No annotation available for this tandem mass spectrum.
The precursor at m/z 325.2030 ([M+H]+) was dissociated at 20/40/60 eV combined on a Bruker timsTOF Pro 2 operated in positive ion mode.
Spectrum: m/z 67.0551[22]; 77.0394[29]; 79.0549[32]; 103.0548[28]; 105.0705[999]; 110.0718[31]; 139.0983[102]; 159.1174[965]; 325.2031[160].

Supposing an [M+H]+ ion, M works out to 325.2030 - 1.0073 = 324.1957 Da.
24 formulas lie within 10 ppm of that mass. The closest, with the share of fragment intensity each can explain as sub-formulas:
C16H25FN4O2 -1.3 ppm, 100%
C19H24N4O +2.2 ppm, 100%
C12H21FN10 +7.0 ppm, 100%
Candidates C19H24N4O and C12H21FN10 share identical fragment coverage; final call C19H24N4O (+2.2 ppm, RDBE 10).
What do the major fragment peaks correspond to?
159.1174 C12H15+, loss of C7H10N4O
139.0983 C6H11N4+, loss of C13H14O
110.0718 C5H8N3+, loss of C14H17NO
105.0705 C8H9+, loss of C11H16N4O
79.0549 C6H7+, loss of C13H18N4O
Cleaved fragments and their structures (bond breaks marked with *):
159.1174 *C1(c2cccc(C)c2)CCCC1
139.0983 *N1CCC(c2nnc[nH]2)C1
79.0549 *c1cccc(*)c1
All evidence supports C19H24N4O with the connectivity Cc1cccc(C2(C(=O)N3CCC(c4nnc[nH]4)C3)CCCC2)c1.
